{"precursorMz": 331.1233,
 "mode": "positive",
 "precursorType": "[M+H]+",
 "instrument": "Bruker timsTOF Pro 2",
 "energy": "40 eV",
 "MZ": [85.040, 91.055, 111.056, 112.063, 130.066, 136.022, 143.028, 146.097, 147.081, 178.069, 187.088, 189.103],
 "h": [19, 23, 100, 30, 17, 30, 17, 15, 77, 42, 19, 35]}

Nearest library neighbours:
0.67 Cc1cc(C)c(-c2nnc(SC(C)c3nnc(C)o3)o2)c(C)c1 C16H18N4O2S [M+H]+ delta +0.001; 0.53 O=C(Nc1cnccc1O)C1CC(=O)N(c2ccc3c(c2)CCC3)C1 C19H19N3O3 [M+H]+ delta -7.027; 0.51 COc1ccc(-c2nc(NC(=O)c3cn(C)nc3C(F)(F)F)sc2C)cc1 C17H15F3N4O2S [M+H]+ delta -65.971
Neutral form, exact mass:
330.1150
Molecular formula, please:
C16H18N4O2S
Please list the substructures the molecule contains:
thioether, benzene ring
Identify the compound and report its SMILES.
Cc1nnc(C(C)Sc2nnc(-c3ccc(C(C)C)cc3)o2)o1
